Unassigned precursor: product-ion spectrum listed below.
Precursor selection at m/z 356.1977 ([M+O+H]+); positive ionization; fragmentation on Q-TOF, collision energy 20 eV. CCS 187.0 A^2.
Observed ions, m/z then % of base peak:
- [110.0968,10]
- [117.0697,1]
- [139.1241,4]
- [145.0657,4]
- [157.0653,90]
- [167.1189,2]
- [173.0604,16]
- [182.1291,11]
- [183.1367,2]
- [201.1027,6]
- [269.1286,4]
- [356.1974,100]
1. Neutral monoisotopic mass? 339.1947
2. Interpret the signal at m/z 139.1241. C8H15N2+
3. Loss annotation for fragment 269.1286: C4H9NO
4. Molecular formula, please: C20H25N3O2
5. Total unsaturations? 10
6. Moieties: tertiary amine, urea, benzene ring, pyrrolidine, furan
7. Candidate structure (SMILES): O=C(NC(c1ccccc1)c1ccco1)N1CCC(N2CCCC2)C1
